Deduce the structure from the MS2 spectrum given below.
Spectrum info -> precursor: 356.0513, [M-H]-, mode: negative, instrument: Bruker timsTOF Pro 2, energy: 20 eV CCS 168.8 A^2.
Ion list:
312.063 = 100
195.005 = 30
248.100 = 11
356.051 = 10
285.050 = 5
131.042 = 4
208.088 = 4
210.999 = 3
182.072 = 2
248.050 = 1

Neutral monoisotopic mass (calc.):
357.0595
Formula, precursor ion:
C14H12F2N3O4S-
Fragment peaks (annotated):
312.063 C13H12F2N3O2S-, 195.005 C5H5F2N2O2S-, 131.042 C5H5F2N2-
What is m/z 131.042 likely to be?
C5H5F2N2-
Precursor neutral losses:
CO2 (carbon dioxide) to 312.063
From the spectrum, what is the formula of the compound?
C14H13F2N3O4S
What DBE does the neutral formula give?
9
Groups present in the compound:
carboxylic acid; aniline nitrogen; sulfonamide; benzene ring; pyrazole
SMILES:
O=C(O)c1cccc2c1N(S(=O)(=O)c1cnn(CC(F)F)c1)CC2
